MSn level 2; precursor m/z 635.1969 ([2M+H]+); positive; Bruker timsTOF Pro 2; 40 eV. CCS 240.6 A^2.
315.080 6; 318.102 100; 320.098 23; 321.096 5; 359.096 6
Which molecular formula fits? C14H15N5O2S
